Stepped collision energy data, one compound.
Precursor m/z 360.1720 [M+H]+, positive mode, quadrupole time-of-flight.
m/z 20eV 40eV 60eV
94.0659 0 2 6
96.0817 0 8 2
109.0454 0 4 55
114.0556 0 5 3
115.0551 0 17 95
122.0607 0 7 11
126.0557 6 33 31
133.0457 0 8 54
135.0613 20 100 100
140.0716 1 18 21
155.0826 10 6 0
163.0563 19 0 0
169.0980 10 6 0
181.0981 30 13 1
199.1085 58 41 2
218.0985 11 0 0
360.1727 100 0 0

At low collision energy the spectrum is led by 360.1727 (C19H23FN3O3+); at high energy, 135.0613 (C9H8F+) takes over.
Q: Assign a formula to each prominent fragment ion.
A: 218.0985 C13H13FNO+; 163.0563 C10H8FO+; 135.0613 C9H8F+; 133.0457 C9H6F+; 109.0454 C7H6F+
Q: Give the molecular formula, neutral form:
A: C19H22FN3O3
Q: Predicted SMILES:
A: CNC(=O)C1CC(=O)N(C2CN(C(=O)C3(c4ccc(F)cc4)CC3)C2)C1
